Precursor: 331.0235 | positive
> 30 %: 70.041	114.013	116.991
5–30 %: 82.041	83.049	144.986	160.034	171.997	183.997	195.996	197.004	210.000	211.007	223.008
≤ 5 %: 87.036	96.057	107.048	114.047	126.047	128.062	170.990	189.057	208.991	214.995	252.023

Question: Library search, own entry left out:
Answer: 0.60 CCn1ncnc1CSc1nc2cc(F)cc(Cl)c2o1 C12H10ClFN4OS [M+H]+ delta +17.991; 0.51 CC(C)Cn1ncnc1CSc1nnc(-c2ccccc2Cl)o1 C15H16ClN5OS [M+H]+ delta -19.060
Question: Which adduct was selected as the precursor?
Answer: [M+H]+
Question: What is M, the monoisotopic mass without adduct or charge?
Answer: 330.0154
Question: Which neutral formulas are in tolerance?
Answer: C7H13Cl2N6O3P (-0.5 ppm), C14H13Cl2FN2S (+0.5 ppm), C12H9ClF2N4OS (+2.6 ppm), C14H15ClO3S2 (+3.4 ppm), C9H13ClF2N4OS2 (-7.6 ppm); 112 CHNOPSFCl formulas within 10 ppm
Question: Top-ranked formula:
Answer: C12H9ClF2N4OS
Question: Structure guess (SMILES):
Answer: FCCn1ncnc1CSc1nc2cc(F)cc(Cl)c2o1
Question: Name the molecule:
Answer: 7-chloro-5-fluoro-2-({[1-(2-fluoroethyl)-1H-1,2,4-triazol-5-yl]methyl}sulfanyl)-1,3-benzoxazole
Question: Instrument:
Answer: Bruker timsTOF Pro 2
Question: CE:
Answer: 60 eV
Question: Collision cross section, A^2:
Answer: 170.0
